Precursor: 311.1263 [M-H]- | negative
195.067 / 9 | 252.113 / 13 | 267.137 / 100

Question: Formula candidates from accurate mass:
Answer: C15H16N6O2 (+0.3 ppm), C12H25FN2O2S2 (-1.8 ppm), C17H25ClOS (+6.8 ppm), C13H15F3N6 (+8.2 ppm); 39 CHNOPSFCl formulas within 10 ppm
Question: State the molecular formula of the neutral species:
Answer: C15H16N6O2
Question: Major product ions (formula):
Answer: 267.137 C14H15N6-
Question: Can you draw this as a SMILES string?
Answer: CCn1nncc1C=Cc1cc(C(=O)O)c2c(C)nn(C)c2n1
Question: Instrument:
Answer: Bruker timsTOF Pro 2
Question: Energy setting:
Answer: 20/40/60 eV combined
Question: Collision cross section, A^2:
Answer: 184.8
